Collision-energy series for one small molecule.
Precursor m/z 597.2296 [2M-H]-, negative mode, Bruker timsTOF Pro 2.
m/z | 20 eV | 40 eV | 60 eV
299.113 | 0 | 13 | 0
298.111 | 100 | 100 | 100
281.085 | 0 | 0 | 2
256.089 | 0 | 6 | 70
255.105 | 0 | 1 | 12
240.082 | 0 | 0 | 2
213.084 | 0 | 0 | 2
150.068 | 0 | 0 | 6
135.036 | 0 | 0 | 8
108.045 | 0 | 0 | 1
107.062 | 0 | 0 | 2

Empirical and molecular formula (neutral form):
C15H14FN5O
Structure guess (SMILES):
N#Cc1cc(F)ccc1N1CCC(c2cc(O)nc(N)n2)C1
